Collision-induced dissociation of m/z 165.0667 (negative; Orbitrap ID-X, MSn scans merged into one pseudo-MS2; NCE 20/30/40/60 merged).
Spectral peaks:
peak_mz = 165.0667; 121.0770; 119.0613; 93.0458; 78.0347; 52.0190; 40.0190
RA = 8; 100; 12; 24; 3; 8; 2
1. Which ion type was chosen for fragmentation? [M-H]-
2. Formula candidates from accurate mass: C8H10N2O2 (-1.5 ppm)
3. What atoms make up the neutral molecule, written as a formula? C8H10N2O2
4. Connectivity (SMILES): O=C(O)c1n[nH]c2c1CCCC2
